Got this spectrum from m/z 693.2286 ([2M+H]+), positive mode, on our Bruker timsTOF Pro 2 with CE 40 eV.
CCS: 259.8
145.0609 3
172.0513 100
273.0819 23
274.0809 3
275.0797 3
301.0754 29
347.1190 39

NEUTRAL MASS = 346.1100
FORMULA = C16H18N4O3S
FRAGMENTS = 301.0754 C14H13N4O2S+, 172.0513 C9H6N3O+
GROUPS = ester, amide, thioether, benzene ring
SMILES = CCOC(=O)C1CSCCN1C(=O)c1cccc(-c2ncn[nH]2)c1
